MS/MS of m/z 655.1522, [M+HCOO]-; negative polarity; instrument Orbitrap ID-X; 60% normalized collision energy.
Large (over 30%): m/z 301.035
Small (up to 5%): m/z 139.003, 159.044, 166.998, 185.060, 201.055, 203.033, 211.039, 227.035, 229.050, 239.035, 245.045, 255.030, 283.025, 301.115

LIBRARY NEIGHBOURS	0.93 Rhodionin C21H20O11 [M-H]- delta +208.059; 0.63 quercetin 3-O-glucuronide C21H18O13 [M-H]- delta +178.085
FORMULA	C27H30O16
FRAGMENTS	301.035 C15H9O7-
NP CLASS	Shikimates and Phenylpropanoids; Flavonoids; Flavonols
NAME	Rhodiosin
SMILES	CC1OC(Oc2cc(O)c3c(=O)c(O)c(-c4ccc(O)cc4)oc3c2O)C(O)C(OC2OC(CO)C(O)C(O)C2O)C1O
MAIN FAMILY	Crassulaceae
